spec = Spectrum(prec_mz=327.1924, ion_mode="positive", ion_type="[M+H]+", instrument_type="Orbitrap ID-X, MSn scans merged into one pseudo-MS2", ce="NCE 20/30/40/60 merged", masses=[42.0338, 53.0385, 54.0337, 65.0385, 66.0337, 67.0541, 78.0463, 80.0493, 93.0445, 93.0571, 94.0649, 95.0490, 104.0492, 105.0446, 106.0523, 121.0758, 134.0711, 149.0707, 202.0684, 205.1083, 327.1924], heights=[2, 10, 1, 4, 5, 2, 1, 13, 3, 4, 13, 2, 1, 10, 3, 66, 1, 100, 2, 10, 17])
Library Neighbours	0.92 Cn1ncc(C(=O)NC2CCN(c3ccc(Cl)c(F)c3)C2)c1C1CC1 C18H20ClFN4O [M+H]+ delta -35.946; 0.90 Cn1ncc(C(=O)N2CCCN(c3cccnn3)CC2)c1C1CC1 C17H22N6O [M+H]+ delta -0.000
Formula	C17H22N6O
Smiles	Cn1ncc(C(=O)N2CCCC(c3ccnc(N)n3)C2)c1C1CC1
